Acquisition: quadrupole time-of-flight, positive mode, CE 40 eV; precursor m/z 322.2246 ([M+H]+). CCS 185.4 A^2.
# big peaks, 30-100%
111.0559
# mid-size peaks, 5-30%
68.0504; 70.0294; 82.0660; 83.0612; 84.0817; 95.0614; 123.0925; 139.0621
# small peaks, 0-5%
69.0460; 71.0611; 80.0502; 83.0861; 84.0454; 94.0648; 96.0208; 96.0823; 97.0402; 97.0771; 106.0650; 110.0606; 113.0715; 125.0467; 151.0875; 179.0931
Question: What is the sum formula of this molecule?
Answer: C16H27N5O2
Question: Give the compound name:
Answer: 2-{4-[4-(cyclopentylmethoxy)piperidine-1-carbonyl]-1H-1,2,3-triazol-1-yl}ethan-1-amine
Question: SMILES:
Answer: NCCn1cc(C(=O)N2CCC(OCC3CCCC3)CC2)nn1
